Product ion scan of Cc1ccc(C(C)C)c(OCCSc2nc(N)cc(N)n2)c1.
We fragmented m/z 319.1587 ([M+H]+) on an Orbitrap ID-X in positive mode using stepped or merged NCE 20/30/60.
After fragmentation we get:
44.0494 [4%]
67.0289 [17%]
84.0554 [6%]
86.0057 [3%]
93.0445 [3%]
103.0323 [28%]
109.0507 [2%]
126.0119 [3%]
152.0277 [3%]
169.0542 [100%]
319.1585 [33%]
